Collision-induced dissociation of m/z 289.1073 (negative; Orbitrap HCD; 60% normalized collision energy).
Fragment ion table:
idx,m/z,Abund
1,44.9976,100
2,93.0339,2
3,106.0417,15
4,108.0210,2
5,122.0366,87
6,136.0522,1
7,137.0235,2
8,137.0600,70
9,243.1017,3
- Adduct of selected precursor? [M+HCOO]-
- What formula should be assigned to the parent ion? C16H17O5-
- For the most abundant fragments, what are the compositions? 243.1017 C15H15O3-, 137.0600 C8H9O2-, 122.0366 C7H6O2-, 106.0417 C7H6O-
- Identify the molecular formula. C15H16O3
- Sum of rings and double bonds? 8
- Structural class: Phenylpropanoids and polyketides > Stilbenes
- What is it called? Batatasin IV
- SMILES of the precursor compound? COc1cc(O)cc(CCc2ccccc2O)c1
